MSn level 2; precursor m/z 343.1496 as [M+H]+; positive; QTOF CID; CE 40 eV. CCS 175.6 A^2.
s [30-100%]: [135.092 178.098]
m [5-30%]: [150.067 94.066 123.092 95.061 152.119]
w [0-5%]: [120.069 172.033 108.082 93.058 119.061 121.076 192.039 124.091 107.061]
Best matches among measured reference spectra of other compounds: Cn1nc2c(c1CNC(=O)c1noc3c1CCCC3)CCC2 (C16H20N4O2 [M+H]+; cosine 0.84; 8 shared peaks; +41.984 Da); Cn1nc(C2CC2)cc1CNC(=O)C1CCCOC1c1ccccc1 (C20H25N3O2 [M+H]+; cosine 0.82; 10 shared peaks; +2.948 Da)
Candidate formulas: C14H17F3N6O (+2.1 ppm), C18H24ClFO3 (+7.4 ppm), C9H20F2N8O2S (+7.4 ppm), C11H26N4O4S2 (+8.1 ppm); 63 CHNOPSFCl formulas within 10 ppm
Provide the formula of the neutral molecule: C14H17F3N6O
Elemental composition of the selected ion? C14H18F3N6O+
Structure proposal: FC(F)(F)c1nn(C)cc1NC(=O)NCc1cc(C2CC2)nn1C
